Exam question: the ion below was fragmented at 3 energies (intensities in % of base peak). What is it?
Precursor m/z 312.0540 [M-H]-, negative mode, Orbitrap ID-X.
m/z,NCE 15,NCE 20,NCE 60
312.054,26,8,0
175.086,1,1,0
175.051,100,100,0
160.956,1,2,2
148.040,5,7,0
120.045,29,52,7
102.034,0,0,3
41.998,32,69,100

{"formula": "C16H12ClN3O2", "smiles": "O=C(NCc1nc(-c2ccc(Cl)cc2)no1)c1ccccc1"}
